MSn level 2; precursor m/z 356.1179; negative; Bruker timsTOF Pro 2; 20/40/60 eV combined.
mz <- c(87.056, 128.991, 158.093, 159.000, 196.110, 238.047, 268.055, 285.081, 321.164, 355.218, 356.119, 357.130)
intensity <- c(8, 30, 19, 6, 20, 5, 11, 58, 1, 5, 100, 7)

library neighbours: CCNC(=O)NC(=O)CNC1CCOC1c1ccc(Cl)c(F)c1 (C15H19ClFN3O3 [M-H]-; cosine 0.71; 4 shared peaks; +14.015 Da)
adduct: [M-H]-
candidate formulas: C16H21ClFN3O3 (-1.0 ppm), C15H13F2N9 (-2.9 ppm), C8H19F4N5O6 (-5.5 ppm); 73 CHNOPSFCl formulas within 10 ppm
formula: C16H21ClFN3O3
precursor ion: C16H20ClFN3O3-
fragments: 285.081 C13H15ClFN2O2-; 158.093 C6H12N3O2-; 128.991 C6H3ClF-
groups: amide, imide, secondary amine, urea, benzene ring, aryl fluoride, aryl chloride
smiles: CCNC(=O)NC(=O)C(C)NC1CCOC1c1ccc(Cl)c(F)c1
